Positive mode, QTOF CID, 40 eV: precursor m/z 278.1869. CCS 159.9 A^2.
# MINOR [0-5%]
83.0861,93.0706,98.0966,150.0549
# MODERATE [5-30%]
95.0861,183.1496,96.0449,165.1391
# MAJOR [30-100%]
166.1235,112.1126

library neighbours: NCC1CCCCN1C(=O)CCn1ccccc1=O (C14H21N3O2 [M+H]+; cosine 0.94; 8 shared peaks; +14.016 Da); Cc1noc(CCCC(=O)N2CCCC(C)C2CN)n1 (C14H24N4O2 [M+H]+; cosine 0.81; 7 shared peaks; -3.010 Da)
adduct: [M+H]+
formula: C15H23N3O2
precursor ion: C15H24N3O2+
smiles: O=c1ccccn1CCC(=O)N1CCCC(C)C1CN
